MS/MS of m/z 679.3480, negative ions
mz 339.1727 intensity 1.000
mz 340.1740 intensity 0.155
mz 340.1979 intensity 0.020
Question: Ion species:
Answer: [2M-H]-
Question: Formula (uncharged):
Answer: C20H24N2O3
Question: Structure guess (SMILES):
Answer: CCn1c(C)cc(C(=O)N2CC(C(=O)O)C(c3ccccc3)C2)c1C
Question: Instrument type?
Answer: Bruker timsTOF Pro 2
Question: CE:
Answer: 20 eV
Question: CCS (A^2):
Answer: 261.6
